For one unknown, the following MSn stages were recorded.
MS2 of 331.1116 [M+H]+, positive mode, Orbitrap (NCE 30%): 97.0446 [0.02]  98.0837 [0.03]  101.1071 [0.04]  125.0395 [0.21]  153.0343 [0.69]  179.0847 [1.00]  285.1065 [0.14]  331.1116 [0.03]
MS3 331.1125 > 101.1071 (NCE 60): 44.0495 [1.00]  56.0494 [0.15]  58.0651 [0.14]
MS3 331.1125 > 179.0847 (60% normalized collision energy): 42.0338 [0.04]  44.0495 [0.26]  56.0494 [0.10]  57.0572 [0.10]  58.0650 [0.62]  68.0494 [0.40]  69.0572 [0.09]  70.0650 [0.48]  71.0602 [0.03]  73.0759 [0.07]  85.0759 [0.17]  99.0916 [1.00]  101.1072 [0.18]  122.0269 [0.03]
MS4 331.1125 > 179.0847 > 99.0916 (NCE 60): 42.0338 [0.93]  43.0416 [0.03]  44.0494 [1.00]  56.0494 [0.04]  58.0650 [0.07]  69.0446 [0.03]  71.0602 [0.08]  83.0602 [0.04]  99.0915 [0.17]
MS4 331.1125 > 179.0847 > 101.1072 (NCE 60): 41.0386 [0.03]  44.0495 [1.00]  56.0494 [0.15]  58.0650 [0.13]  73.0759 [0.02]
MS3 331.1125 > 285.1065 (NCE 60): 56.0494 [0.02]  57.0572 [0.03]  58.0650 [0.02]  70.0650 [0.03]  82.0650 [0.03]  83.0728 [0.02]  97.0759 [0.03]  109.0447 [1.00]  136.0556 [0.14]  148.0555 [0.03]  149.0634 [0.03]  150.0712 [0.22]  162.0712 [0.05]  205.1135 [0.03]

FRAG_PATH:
C14H20FN2O4S+ -(C9H7FO4S)-> C5H13N2+
C14H20FN2O4S+ -(C8H5FO2)-> C6H15N2O2S+ -(CH4O2S)-> C5H11N2+
C14H20FN2O4S+ -(C8H5FO2)-> C6H15N2O2S+ -(CH2O2S)-> C5H13N2+
C14H20FN2O4S+ -(CH2O2)-> C13H18FN2O2S+
Question: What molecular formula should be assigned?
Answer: C14H19FN2O4S
Question: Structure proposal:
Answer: CS(=O)(=O)N1CCCN(C(C(=O)O)c2ccc(F)cc2)CC1
